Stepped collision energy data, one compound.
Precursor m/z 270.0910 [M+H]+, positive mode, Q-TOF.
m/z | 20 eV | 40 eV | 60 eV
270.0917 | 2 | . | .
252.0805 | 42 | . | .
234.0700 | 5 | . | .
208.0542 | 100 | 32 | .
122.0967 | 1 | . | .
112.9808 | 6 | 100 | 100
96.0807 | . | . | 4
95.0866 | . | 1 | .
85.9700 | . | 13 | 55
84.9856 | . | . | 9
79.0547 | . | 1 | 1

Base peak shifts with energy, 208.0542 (C9H10N3OS+) first, then 112.9808 (C3HN2OS+) at the top of the ramp.
Peak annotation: 252.0805 C11H14N3O2S+, 208.0542 C9H10N3OS+, 112.9808 C3HN2OS+
So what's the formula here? C11H15N3O3S
Structure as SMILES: O=C(O)CCC1CCCN(C(=O)c2cnsn2)C1
